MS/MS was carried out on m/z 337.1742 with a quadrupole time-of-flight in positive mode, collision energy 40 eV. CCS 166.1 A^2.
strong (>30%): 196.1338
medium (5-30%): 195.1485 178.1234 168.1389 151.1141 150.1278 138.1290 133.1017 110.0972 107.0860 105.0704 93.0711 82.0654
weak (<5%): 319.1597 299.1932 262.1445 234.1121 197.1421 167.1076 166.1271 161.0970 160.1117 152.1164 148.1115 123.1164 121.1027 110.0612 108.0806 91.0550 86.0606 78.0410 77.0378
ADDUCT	[M+H]+
FORMULA	C15H23F3N2O3
SMILES	NC(=O)C1CCOC1CC1CCN(C(=O)CCC(F)(F)F)CC1
